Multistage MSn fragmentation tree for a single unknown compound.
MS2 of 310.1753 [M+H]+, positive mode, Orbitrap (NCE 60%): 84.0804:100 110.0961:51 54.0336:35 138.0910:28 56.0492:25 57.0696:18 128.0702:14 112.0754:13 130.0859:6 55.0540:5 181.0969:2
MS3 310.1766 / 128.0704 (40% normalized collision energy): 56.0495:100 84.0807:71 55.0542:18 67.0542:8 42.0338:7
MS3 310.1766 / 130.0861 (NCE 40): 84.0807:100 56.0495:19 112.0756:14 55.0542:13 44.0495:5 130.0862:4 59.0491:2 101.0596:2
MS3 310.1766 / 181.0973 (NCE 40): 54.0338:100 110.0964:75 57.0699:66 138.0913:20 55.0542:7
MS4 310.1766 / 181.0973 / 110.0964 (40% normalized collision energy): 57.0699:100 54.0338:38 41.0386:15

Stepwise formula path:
C15H24N3O4+, minus C9H14N2O2 gives C6H10NO2+
C15H24N3O4+, minus C9H12N2O2 gives C6H12NO2+
C15H24N3O4+, minus C6H11NO2 gives C9H13N2O2+, minus C2HNO2 gives C7H12N+
Molecular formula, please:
C15H23N3O4
Elucidated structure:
C(=O)(O)C1CCCN(C(=O)NCc2nc(C(C)(C)C)co2)C1
